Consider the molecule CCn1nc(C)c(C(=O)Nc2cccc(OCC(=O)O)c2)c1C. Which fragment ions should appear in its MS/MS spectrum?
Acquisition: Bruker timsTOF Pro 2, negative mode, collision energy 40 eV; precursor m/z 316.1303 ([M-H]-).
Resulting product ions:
95.0620 11
108.0463 27
123.0930 21
134.0249 68
188.0823 6
215.1204 5
216.1151 8
229.0851 9
230.0928 17
240.1134 5
256.1090 5
258.1250 100
CCS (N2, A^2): 171.8
